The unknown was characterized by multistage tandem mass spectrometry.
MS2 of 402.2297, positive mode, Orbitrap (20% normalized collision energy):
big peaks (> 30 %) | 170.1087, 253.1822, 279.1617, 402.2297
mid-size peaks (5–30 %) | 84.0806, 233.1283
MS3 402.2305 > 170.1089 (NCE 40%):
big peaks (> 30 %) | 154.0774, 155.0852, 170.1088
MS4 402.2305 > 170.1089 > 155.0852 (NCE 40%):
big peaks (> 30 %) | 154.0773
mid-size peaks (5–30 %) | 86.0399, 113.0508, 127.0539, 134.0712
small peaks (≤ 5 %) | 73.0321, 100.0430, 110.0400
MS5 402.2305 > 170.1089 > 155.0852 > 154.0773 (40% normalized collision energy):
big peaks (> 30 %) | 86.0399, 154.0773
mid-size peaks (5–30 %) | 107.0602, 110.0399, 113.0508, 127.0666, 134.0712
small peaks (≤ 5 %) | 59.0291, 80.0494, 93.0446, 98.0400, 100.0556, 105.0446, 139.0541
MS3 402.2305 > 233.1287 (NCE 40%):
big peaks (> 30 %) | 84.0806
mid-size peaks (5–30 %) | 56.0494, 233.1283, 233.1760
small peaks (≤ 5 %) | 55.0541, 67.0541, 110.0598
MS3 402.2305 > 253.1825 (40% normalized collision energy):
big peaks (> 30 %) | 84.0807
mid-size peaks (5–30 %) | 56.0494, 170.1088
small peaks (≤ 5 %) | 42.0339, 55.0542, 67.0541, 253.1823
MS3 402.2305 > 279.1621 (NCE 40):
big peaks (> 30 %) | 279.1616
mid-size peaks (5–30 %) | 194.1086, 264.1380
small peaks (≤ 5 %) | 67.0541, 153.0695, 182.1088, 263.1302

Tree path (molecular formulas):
C21H29FN5O2+ -(C13H16N2O2)-> C8H13FN3+ -(CH3)-> C7H10FN3+ -(H)-> C7H9FN3+
C21H29FN5O2+ -(C8H12FN3)-> C13H17N2O2+
C21H29FN5O2+ -(C8H7NO2)-> C13H22FN4+
C21H29FN5O2+ -(C7H9NO)-> C14H20FN4O+
1. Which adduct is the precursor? [M+H]+
2. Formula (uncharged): C21H28FN5O2
3. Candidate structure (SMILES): COc1cccc(NC(=O)N2CCCC(N(C)c3ncnc(C(C)C)c3F)C2)c1
